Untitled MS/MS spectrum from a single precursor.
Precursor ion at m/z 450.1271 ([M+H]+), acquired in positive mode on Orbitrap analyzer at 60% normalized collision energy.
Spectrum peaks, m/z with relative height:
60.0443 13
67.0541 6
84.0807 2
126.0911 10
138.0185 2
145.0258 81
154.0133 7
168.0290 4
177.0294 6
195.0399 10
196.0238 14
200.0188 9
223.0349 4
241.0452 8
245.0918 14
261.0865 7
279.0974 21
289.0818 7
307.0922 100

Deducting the [M+H]+ adduct from the precursor gives 450.1271 - 1.0073 = 449.1198 Da.
formula_candidates=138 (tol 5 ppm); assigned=C21H18F3N3O5; error=-0.1 ppm; rdbe=13
Peak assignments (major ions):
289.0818 C14H13N2O5+, loss of C7H6F3N
261.0865 C13H13N2O4+, loss of C8H6F3NO
245.0918 C13H13N2O3+, loss of C8H6F3NO2
195.0399 C8H7N2O4+, loss of C13H12F3NO
145.0258 C7H4F3+, loss of C14H15N3O5
126.0911 C7H12NO+, loss of C14H7F3N2O4
60.0443 C2H6NO+, loss of C19H13F3N2O4
Structural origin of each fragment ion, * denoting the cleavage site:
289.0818 *C(=O)c1cn2c(c(O)c1=O)C(=O)N1C3CCC(C3)OC1C2
261.0865 *c1cn2c(c(O)c1=O)C(=O)N1C3CCC(C3)OC1C2
245.0918 *c1cn2c(c(*)c1=O)C(=O)N1C3CCC(C3)OC1C2
145.0258 *Cc1c(F)cc(F)cc1F
Name: Bictegravir; Formula: C21H18F3N3O5; SMILES: O=C(NCc1c(F)cc(F)cc1F)c1cn2c(c(O)c1=O)C(=O)N1C3CCC(C3)OC1C2
